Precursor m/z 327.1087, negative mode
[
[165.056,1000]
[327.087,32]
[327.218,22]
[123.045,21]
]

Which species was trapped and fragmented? [M-H]-. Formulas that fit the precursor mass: C15H20O8 (+0.5 ppm), C17H17FN4S (+0.6 ppm), C8H17F5N4O4 (-3.1 ppm), C16H21FO4S (+4.6 ppm); 28 CHNOPSFCl formulas within 5 ppm. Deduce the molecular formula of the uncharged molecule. C15H20O8. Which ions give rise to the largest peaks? 165.056 C9H9O3-. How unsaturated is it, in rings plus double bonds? 6. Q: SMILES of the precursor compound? CC(=O)c1c(C)cc(OC2OC(CO)C(O)C(O)C2O)cc1O. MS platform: Orbitrap ID-X. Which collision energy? NCE 20.
